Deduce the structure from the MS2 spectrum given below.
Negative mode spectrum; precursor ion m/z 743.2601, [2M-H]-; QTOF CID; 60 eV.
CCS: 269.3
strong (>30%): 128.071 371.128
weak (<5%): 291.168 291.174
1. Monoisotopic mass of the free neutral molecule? 372.1355
2. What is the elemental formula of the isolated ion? C32H47N4O12S2-
3. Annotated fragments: 371.128 C16H23N2O6S-, 128.071 C6H10NO2-
4. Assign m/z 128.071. C6H10NO2-
5. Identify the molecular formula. C16H24N2O6S
6. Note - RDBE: 6
7. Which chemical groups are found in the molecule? carboxylic acid, methoxy, sulfonamide, benzene ring, piperidine
8. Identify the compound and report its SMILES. COc1ccc(CCNS(=O)(=O)N2CCC(C(=O)O)CC2)c(OC)c1
9. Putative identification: 1-{[2-(2,4-dimethoxyphenyl)ethyl]sulfamoyl}piperidine-4-carboxylic acid
